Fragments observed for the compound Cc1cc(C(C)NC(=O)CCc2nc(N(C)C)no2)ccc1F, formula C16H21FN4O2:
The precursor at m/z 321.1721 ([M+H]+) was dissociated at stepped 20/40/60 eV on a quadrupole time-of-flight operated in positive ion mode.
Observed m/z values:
- (137.0765 1000)
- (115.0545 274)
- (117.0701 173)
- (91.0546 144)
- (185.1034 124)
- (168.0771 92)
- (135.0608 43)
- (109.0451 43)
- (100.0397 40)
Ion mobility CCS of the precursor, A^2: 181.5
